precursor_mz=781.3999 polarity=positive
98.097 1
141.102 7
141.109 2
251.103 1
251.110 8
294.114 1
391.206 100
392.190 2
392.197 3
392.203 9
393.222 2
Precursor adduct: [2M+H]+
Anyone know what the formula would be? C19H24F2N6O
Top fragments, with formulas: 251.110 C12H13F2N4+, 141.102 C7H13N2O+
Please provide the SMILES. CN1CCCC1CNC(=O)N1CCn2c(Cc3cccc(F)c3F)nnc2C1
MS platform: Bruker timsTOF Pro 2
CE: stepped 20/40/60 eV
